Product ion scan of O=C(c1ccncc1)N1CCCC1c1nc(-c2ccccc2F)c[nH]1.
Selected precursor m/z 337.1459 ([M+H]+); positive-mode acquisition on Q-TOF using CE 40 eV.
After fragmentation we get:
78.0337 (2), 106.0289 (8), 109.0452 (2), 136.0561 (7), 200.0749 (7), 202.0904 (5), 213.0829 (3), 215.0984 (100)
CCS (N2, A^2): 182.0
